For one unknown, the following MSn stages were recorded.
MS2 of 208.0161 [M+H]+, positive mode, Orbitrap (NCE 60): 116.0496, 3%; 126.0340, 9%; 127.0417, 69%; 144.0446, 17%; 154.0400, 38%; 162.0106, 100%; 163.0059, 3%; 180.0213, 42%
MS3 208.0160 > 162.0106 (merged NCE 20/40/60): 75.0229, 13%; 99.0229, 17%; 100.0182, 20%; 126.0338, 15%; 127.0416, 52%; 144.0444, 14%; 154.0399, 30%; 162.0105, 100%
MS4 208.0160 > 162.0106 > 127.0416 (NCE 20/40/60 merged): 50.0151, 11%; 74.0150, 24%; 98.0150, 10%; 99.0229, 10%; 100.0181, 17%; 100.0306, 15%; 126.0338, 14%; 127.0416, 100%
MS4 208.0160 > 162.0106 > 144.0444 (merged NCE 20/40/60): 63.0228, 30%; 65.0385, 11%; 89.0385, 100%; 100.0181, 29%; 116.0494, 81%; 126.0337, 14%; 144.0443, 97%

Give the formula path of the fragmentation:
C10H7ClNO2+ -(CH2O2)-> C9H5ClN+ -(Cl)-> C9H5N+
1. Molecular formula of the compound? C10H6ClNO2
2. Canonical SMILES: O=C(O)c1nc2ccccc2cc1Cl
